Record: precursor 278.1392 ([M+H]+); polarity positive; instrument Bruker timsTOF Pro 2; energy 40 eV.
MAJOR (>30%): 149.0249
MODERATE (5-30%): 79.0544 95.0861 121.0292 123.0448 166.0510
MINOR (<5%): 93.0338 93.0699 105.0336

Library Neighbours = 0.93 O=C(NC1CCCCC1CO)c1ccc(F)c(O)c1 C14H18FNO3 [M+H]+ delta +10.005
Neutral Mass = 277.1314
Candidate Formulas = C15H19NO4 (+1.9 ppm), C10H19F4NO3 (+6.6 ppm), C13H16FN5O (-7.1 ppm), C6H18F3N7S (+8.2 ppm); 15 CHNOPSFCl formulas within 10 ppm
Formula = C15H19NO4
Fragments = 149.0249 C8H5O3+, 121.0292 C7H5O2+, 95.0861 C7H11+
Groups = carboxylic acid, amide, benzene ring
Smiles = CCC1CC(NC(=O)c2ccc(C(=O)O)cc2)CCO1
